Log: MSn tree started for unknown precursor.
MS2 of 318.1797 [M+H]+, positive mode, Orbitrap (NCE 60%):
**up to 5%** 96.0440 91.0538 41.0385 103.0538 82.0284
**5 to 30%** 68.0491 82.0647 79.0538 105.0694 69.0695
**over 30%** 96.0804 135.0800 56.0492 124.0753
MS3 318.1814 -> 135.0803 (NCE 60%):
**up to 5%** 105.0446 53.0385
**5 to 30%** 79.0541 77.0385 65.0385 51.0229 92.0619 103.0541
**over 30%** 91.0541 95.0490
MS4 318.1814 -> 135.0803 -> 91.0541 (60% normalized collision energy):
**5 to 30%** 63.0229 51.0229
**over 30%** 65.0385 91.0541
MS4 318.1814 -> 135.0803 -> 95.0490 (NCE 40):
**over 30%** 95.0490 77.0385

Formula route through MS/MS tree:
C17H24N3O3+ -(C8H13N3O2)-> C9H11O+ -(C2H4O)-> C7H7+
C17H24N3O3+ -(C8H13N3O2)-> C9H11O+ -(C3H4)-> C6H7O+
{"formula": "C17H23N3O3", "smiles": "COc1cc(C)cc(CNC(=O)NC2CC(=O)N(C3CC3)C2)c1"}
